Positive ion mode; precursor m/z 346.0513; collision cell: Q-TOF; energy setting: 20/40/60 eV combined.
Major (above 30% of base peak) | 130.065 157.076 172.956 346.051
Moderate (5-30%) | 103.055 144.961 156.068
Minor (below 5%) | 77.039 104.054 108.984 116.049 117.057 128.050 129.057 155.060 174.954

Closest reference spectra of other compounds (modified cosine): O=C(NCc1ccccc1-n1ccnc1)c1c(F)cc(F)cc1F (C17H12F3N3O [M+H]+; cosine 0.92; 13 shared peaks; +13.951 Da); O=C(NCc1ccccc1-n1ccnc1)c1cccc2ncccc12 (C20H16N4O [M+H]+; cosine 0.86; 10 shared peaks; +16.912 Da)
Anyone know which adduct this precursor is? [M+H]+
Possible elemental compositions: C17H13Cl2N3O (+1.3 ppm), C10H14F2NO8P (+4.4 ppm), C14H17Cl2N3OS (-8.4 ppm); 112 CHNOPSFCl formulas within 10 ppm
What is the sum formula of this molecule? C17H13Cl2N3O
Key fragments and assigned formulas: 172.956 C7H3Cl2O+; 157.076 C10H9N2+; 156.068 C10H8N2+; 144.961 C6H3Cl2+; 116.049 C8H6N+
Notable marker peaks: 77.039 = phenyl
Deduced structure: O=C(NCc1ccccc1-n1ccnc1)c1c(Cl)cccc1Cl
